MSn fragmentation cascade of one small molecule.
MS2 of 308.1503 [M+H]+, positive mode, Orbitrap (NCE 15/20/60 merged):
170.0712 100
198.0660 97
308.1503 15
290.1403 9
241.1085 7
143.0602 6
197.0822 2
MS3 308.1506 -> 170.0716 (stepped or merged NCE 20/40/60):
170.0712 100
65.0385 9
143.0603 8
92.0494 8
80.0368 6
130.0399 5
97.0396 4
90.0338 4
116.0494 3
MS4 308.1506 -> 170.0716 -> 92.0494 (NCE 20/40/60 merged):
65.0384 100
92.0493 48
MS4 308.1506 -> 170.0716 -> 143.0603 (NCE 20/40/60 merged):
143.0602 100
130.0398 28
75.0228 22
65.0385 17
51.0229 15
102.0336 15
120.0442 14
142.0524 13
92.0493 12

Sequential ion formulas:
C17H18N5O+ -(C7H10N2O)-> C10H8N3+ -(C4H2N2)-> C6H6N+
C17H18N5O+ -(C7H10N2O)-> C10H8N3+ -(CHN)-> C9H7N2+
formula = C17H17N5O
smiles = O=C(NCCn1cccc1)c1cccc(Nc2ncccn2)c1
